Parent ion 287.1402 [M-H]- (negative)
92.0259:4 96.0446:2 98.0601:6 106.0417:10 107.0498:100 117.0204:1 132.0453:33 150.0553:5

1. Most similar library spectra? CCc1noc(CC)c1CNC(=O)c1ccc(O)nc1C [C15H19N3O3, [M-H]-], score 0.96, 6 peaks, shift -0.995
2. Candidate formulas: C16H20N2O3 (+0.3 ppm), C11H23F3N2OS (-2.9 ppm), C10H21N6O2P (+3.9 ppm), C10H22F2N2O5 (-7.6 ppm); 21 CHNOPSFCl formulas within 10 ppm
3. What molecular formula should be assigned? C16H20N2O3
4. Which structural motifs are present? amide; phenol; benzene ring
5. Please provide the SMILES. CCc1noc(CC)c1CNC(=O)c1ccc(O)cc1C
6. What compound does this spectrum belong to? N-[(3,5-diethyl-1,2-oxazol-4-yl)methyl]-4-hydroxy-2-methylbenzamide
7. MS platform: Bruker timsTOF Pro 2
8. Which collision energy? 40 eV
9. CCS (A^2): 201.9
